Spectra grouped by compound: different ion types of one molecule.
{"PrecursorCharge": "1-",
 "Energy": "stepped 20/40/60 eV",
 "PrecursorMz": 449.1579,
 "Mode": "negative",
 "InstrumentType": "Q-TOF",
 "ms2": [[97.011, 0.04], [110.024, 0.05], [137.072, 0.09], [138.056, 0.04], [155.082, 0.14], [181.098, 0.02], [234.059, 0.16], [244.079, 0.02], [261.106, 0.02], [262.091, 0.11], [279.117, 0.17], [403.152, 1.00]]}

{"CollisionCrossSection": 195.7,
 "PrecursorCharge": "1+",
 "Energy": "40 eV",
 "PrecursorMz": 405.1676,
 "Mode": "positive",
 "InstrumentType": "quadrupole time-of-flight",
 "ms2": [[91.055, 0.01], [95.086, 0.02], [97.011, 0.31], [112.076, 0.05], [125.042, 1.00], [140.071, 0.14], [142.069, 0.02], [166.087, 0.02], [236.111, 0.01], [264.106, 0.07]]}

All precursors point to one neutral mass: 404.1597 from 449.1579 as [M+HCOO]-; 404.1603 from 405.1676 as [M+H]+.
Formula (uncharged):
C21H28N2O2S2
Fragment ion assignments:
from the [M+HCOO]- precursor, 403.152 C21H27N2O2S2-, 279.117 C14H19N2O2S-, 262.091 C14H16NO2S-, 234.059 C12H12NO2S-, 155.082 C7H11N2O2-
Resolved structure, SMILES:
CC(Cc1cccs1)NC(=O)C1CCCC1C(=O)NC(C)Cc1cccs1
